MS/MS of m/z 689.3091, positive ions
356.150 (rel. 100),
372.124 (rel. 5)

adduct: [2M+Na]+
neutral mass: 333.1601
formula: C16H20FN5O2
instrument: Bruker timsTOF Pro 2
collision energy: 20 eV
ccs: 237.1
